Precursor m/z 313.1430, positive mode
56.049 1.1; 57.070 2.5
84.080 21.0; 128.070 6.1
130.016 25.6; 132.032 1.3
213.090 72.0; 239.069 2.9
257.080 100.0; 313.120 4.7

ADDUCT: [M+H]+
NEUTRAL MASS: 312.1353
CANDIDATE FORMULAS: C14H21ClN4O2 (+1.3 ppm), C20H21FS (+3.0 ppm), C10H19F3N6S (+4.2 ppm), C13H26Cl2N2O2 (-4.5 ppm); 20 CHNOPSFCl formulas within 5 ppm
FORMULA: C14H21ClN4O2
PRECURSOR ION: C14H22ClN4O2+
FRAGMENTS: 257.080 C10H14ClN4O2+; 213.090 C9H14ClN4+; 130.016 C4H5ClN3+; 128.070 C6H10NO2+; 84.080 C5H10N+
DIAGNOSTIC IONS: 84.080 = tetrahydropyridinium (piperidine type); 57.070 = butyl cation
SMILES: CC(C)(C)OC(=O)N1CCC(Nc2cc(Cl)ncn2)CC1
INSTRUMENT: Orbitrap ID-X
COLLISION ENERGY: 30% (normalized)
